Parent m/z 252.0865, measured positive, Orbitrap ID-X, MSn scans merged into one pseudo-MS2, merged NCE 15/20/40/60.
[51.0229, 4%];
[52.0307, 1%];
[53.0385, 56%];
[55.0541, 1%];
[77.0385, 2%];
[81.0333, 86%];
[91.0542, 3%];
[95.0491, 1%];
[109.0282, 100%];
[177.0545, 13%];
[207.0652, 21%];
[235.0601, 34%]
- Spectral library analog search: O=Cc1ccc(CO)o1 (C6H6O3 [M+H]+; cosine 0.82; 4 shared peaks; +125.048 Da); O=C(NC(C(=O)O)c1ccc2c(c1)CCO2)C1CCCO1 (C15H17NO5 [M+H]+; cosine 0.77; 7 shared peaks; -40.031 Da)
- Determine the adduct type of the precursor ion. [M+NH4]+
- Elemental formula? C12H10O5
- Fragmentation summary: 235.0601 C12H11O5+; 207.0652 C11H11O4+; 109.0282 C6H5O2+; 81.0333 C5H5O+; 53.0385 C4H5+
- IHD? 8
- Chemical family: Organic oxygen compounds / Organooxygen compounds
- Substructure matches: aldehyde, furan
- Structure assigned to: Cirsiumaldehyde
- Report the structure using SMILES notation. O=Cc1ccc(COCc2ccc(C=O)o2)o1
